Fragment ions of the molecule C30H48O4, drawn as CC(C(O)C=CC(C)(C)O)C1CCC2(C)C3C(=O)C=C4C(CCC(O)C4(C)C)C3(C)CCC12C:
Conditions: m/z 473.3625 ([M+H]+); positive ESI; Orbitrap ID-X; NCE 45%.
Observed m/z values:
(93.070 59)
(95.085 64)
(107.085 100)
(109.101 80)
(119.085 54)
(121.101 63)
(133.101 60)
(135.117 50)
(147.117 54)
(161.132 51)
(175.148 62)
(187.148 50)
